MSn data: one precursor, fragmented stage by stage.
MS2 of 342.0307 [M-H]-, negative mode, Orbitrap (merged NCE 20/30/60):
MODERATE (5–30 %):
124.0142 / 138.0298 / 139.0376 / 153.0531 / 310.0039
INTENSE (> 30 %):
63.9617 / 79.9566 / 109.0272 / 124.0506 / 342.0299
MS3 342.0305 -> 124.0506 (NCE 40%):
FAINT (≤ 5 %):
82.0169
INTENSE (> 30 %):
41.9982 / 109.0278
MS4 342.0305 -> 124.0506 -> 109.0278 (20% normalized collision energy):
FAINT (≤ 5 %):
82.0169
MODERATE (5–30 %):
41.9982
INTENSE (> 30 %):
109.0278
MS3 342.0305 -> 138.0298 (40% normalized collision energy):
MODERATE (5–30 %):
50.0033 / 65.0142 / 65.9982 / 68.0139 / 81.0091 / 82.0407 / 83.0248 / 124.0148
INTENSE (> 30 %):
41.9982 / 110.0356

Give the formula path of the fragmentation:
C13H13ClN3O4S- -(C8H9ClO2S)-> C5H4N3O2-
Question: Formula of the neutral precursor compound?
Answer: C13H14ClN3O4S
Question: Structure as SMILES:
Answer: Clc1cccc(CS(=O)(=O)Nc2cnc(OC)nc2OC)c1
